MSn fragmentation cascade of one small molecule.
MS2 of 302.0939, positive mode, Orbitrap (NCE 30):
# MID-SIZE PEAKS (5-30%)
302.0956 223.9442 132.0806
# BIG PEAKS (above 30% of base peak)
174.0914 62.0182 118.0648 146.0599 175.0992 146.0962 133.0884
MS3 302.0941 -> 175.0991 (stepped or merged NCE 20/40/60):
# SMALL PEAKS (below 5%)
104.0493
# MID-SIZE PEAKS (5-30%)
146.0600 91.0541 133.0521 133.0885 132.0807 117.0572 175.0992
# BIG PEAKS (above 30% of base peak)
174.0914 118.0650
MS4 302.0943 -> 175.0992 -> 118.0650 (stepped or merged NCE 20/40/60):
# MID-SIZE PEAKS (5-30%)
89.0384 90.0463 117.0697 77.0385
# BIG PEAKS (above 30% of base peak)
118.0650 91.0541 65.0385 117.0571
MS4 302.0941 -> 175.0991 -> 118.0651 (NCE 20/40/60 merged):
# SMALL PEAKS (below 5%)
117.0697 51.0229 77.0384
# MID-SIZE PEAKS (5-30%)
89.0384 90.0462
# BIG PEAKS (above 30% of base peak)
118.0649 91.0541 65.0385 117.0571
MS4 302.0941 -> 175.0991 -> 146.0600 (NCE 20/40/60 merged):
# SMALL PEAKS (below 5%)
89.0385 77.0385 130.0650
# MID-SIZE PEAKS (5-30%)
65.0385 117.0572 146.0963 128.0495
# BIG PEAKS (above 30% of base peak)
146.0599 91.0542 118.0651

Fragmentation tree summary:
C17H17ClNO2+ -(C6H4ClO)-> C11H13NO+ -(C3H5O)-> C8H8N+
C17H17ClNO2+ -(C6H4ClO)-> C11H13NO+ -(C3H5O)-> C8H8N+
C17H17ClNO2+ -(C6H4ClO)-> C11H13NO+ -(C2H5)-> C9H8NO+
1. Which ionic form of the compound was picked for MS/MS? [M+H]+
2. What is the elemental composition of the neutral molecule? C17H16ClNO2
3. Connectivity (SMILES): O=C(COc1ccccc1Cl)N1CCCc2ccccc21
